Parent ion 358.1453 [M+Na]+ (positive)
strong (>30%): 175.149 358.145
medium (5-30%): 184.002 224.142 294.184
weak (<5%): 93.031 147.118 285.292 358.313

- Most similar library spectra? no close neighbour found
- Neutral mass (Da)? 335.1555
- Elemental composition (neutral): C18H25NO3S
- Canonical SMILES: Cc1cc(CS(=O)(=O)Cc2c(C)cc(C(C)(C)C)cc2C)no1
- Instrument: Bruker timsTOF Pro 2
- Collision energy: 20 eV
- CCS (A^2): 209.4
